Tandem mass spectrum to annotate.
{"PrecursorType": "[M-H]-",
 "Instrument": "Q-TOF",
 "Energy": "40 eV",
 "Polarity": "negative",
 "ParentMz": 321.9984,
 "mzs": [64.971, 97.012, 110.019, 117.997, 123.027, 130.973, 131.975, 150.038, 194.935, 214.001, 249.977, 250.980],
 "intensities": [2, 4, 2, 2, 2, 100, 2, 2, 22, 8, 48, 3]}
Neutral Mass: 323.0053
Precursor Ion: C11H13ClNO4S2-
Fragments: 249.977 C8H9ClNO2S2-, 194.935 C5H4ClO2S2-, 130.973 C5H4ClS-
Formula: C11H14ClNO4S2
Rdbe: 5
Groups: carboxylic acid; sulfonamide; thiophene; aryl chloride
Smiles: Cc1cc(S(=O)(=O)N(CCC(=O)O)C2CC2)sc1Cl
